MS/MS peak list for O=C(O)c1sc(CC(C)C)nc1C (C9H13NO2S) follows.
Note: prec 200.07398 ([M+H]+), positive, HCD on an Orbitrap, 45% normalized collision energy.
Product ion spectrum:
large [>30%]: m/z 157.01927 [C6H7NO2S+]
medium [5-30%]: m/z 158.02716 [C6H8NO2S+]	200.07416 [C9H14NO2S+]	113.02940 [C5H7NS+]	140.01662 [C6H6NOS+]	114.03725 [C5H8NS+]	73.01059	112.02161 [C5H6NS+]
small [<5%]: m/z 156.08432 [C8H14NS+]	70.99499	139.00882 [C6H5NOS+]
